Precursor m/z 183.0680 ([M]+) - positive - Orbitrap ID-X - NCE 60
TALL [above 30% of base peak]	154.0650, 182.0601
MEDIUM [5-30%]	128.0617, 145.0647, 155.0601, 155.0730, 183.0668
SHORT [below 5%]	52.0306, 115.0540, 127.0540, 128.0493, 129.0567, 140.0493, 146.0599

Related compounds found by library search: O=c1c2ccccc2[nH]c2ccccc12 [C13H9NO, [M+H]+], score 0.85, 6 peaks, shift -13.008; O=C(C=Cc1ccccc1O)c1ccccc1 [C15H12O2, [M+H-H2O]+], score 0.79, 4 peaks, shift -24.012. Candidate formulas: C12H9NO (+0.7 ppm), C4H11ClFN5 (-0.8 ppm). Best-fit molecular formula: C12H9NO. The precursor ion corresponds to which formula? C12H9NO+. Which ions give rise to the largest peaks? 182.0601 C12H8NO+; 155.0730 C11H9N+; 154.0650 C11H8N+. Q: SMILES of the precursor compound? c1ccc2c(c1)Nc1ccccc1O2. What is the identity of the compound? Phenoxazine.
